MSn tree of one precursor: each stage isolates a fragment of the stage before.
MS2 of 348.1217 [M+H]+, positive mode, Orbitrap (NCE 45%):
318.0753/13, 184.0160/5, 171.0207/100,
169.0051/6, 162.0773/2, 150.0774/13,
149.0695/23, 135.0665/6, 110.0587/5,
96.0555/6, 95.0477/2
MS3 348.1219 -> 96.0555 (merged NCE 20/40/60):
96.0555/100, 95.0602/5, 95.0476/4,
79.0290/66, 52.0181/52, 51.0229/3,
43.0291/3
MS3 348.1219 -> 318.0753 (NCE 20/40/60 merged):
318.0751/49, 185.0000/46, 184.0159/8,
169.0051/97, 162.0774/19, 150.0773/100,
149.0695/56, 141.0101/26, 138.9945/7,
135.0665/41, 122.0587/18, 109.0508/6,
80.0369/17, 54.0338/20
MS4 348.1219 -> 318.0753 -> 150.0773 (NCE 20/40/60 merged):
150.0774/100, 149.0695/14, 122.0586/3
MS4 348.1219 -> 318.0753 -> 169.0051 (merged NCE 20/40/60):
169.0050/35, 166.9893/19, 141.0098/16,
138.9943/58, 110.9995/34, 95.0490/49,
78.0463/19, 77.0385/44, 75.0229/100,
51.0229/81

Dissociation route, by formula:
C16H19ClN5O2+ -(C2H6)-> C14H13ClN5O2+ -(C8H5ClO2)-> C6H8N5+
C16H19ClN5O2+ -(C2H6)-> C14H13ClN5O2+ -(C6H7N5)-> C8H6ClO2+
What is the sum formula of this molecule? C16H18ClN5O2. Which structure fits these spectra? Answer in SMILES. CCOc1c(Cl)cc(CNc2ccc3nc(C)nn3n2)cc1OC.
